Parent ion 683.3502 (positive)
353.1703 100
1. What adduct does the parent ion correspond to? [2M+Na]+
2. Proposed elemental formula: C16H22N6O2
3. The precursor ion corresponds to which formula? C32H44N12NaO4+
4. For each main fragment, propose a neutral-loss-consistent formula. 353.1703 C16H22N6NaO2+
5. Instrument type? Bruker timsTOF Pro 2
6. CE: 40 eV
7. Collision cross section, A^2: 262.1
